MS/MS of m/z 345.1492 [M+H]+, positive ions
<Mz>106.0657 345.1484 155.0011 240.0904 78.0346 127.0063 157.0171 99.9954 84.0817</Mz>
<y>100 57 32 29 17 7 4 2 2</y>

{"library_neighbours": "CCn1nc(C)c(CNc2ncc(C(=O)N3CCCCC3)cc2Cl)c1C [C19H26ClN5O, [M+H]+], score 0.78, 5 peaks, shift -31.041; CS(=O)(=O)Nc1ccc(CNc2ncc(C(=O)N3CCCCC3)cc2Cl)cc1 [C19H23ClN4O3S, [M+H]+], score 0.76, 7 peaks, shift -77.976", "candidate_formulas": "C14H29ClO5S (-1.5 ppm), C18H21ClN4O (+4.5 ppm), C15H25ClN4OS (-5.3 ppm); 68 CHNOPSFCl formulas within 10 ppm", "formula": "C18H21ClN4O", "groups": "amide, pyridine, piperidine, aryl chloride", "name": "3-chloro-5-(piperidine-1-carbonyl)-N-[1-(pyridin-2-yl)ethyl]pyridin-2-amine", "smiles": "CC(Nc1ncc(C(=O)N2CCCCC2)cc1Cl)c1ccccn1", "instrument": "Bruker timsTOF Pro 2", "collision_energy": "stepped 20/40/60 eV"}
